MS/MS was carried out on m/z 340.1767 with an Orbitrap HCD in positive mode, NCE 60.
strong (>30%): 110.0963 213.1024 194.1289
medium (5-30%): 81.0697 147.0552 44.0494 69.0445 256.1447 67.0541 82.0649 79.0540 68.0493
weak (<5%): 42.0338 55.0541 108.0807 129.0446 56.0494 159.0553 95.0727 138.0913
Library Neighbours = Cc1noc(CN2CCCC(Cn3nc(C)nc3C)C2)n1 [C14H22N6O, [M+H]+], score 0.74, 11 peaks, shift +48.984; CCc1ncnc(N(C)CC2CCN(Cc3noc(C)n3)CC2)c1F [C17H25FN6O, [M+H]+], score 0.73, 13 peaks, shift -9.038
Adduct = [M+H]+
Formula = C18H21N5O2
Rdbe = 11
Smiles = Cc1noc(CN2CCC(Cn3cnc4ccccc4c3=O)CC2)n1
